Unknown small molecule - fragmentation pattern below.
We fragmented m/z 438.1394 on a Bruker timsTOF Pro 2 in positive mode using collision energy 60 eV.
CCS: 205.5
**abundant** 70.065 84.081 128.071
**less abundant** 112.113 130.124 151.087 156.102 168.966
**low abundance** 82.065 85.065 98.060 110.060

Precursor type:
[M+H]+
Assigned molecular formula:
C20H28BrN3O3
Ring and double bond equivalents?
8
Suggested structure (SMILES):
CCOC1CCN(C(=O)C2CCCN2C(=O)NCc2cccc(Br)c2)CC1
